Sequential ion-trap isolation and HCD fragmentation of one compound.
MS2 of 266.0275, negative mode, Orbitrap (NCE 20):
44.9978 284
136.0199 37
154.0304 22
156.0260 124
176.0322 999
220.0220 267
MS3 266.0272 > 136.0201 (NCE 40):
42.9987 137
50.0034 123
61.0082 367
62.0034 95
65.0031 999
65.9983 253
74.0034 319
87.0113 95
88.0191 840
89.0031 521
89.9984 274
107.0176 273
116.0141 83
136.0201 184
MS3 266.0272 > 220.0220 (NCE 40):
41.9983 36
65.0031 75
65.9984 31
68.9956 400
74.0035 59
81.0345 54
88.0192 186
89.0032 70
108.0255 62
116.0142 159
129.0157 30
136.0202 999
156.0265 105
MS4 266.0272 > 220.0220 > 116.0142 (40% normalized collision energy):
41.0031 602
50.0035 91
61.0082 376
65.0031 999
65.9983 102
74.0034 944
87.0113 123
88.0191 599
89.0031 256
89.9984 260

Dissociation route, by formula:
C9H7F3NO5- -(C2H4F2O4)-> C7H3FNO-
C9H7F3NO5- -(CH2O2)-> C8H5F3NO3- -(CH3F3O2)-> C7H2NO-
Q: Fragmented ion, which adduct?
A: [M+HCOO]-
Q: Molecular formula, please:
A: C8H6F3NO3
Q: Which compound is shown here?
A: 2-Oxo-1-(2,2,2-trifluoroethyl)-1,2-dihydropyridine-3-carboxylic acid
Q: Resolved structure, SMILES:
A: O=C(O)c1cccn(CC(F)(F)F)c1=O
